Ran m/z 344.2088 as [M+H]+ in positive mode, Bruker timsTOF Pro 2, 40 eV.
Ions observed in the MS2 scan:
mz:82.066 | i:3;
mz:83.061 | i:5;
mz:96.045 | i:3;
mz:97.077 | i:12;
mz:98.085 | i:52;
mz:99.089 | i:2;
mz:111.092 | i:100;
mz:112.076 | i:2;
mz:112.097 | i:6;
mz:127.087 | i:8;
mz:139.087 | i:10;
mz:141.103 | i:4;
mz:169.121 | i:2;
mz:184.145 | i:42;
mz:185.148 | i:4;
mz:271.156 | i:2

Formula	C18H25N5O2
Smiles	CN(C)C(=O)CN1CCN(Cc2nnc(Cc3ccccc3)o2)CC1
